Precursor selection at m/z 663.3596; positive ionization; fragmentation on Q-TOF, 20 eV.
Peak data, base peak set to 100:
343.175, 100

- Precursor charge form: [2M+Na]+
- Predicted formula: C16H24N4O3
